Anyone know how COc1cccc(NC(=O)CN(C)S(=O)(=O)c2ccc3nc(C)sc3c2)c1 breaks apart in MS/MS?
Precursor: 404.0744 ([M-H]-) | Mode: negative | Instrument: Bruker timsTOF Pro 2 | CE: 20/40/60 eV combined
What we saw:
strong (>30%): 148.0229 211.9843 404.0726
medium (5-30%): 177.0493 241.0110
weak (<5%): 281.0036 340.1120
Ion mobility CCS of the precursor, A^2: 195.0
